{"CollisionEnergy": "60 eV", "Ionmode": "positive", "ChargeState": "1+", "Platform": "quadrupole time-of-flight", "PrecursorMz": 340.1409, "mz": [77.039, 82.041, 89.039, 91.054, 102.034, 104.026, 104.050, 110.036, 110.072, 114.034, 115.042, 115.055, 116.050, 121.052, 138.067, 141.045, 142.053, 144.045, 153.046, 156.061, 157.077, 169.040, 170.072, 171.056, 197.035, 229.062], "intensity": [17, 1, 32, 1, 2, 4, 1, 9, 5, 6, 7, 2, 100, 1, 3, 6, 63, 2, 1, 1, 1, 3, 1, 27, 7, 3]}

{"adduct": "[M+H]+", "formula": "C17H17N5O3", "smiles": "CCn1cc(NC(=O)c2cc(C(=O)OC)nn2-c2ccccc2)cn1"}
